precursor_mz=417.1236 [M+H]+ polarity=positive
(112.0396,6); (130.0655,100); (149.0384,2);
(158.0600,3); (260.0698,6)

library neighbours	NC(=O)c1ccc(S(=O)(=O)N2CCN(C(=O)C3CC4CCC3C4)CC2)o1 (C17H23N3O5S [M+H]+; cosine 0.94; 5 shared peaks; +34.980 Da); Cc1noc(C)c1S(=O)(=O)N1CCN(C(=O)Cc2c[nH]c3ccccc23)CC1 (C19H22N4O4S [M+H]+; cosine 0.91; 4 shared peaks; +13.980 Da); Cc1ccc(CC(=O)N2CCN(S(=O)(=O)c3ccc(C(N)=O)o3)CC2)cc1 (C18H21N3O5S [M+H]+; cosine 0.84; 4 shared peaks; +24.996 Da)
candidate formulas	C16H27ClFO7P (-0.9 ppm), C19H20N4O5S (+2.1 ppm), C13H17FN8O7 (-9.9 ppm); 227 CHNOPSFCl formulas within 10 ppm
formula	C19H20N4O5S
fragments	260.0698 C9H14N3O4S+, 158.0600 C10H8NO+, 130.0655 C9H8N+, 112.0396 C5H6NO2+
diagnostic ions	130.0655 = indolylmethyl (quinolinium)
smiles	NC(=O)c1ccc(S(=O)(=O)N2CCN(C(=O)Cc3c[nH]c4ccccc34)CC2)o1
instrument	Bruker timsTOF Pro 2
collision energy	40 eV
ccs	189.9
